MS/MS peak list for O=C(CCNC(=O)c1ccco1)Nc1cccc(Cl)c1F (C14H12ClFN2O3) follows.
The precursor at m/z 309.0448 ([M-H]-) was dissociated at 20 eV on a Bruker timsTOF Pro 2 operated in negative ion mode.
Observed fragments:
m/z|I|Annotation
110.0249|90|C5H4NO2-
144.0025|71|C6H4ClFN-
166.0067|100|C8H5ClNO-
178.0068|25|C9H5ClNO-
198.0123|17|C9H6ClFNO-
309.0456|56|C14H11ClFN2O3-
